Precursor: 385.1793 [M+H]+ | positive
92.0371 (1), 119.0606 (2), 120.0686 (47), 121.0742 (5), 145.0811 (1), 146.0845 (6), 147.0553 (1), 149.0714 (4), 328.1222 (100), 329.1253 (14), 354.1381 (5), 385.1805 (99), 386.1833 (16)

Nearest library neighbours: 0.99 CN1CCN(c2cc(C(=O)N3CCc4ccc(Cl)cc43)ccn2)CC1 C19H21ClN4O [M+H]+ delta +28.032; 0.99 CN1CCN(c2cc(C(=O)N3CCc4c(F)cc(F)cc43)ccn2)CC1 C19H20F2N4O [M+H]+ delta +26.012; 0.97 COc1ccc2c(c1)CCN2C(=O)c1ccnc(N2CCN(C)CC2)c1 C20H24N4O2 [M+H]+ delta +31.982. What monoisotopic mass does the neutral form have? 384.1717. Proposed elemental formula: C21H25ClN4O. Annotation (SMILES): CN1CCN(c2cc(C(=O)N3CC(C)(C)c4c(Cl)cccc43)ccn2)CC1. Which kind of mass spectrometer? Bruker timsTOF Pro 2. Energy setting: stepped 20/40/60 eV. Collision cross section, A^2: 200.6.
